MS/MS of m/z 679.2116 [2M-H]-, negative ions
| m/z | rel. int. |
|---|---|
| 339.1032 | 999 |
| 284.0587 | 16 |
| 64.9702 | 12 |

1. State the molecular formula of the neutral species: C15H20N2O5S
2. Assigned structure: C=CCNS(=O)(=O)c1cccc(C(=O)NCC2OCCCO2)c1
3. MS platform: Bruker timsTOF Pro 2
4. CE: 40 eV
5. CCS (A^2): 243.2
